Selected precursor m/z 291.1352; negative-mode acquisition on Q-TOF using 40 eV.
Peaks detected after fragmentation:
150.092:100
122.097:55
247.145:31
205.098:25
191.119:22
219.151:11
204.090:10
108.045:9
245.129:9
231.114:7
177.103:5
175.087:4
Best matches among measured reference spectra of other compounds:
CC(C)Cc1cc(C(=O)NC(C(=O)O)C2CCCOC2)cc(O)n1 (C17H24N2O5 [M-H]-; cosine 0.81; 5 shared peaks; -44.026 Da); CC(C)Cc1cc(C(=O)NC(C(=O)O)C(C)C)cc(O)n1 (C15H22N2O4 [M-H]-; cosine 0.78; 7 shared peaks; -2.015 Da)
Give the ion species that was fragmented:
[M-H]-
What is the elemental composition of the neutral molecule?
C15H20N2O4
Tentative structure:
OC(=O)C1CCCN1C(=O)c1cc(O)nc(CC(C)C)c1
